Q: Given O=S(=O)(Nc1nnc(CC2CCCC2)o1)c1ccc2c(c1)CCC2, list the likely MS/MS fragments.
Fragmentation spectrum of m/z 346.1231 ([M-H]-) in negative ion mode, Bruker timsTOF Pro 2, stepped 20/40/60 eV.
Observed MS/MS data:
above 30% of base peak	221.039; 346.123; 181.033
5-30%	157.078; 117.071; 103.969
below 5%	165.091; 63.963
CCS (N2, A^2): 186.6
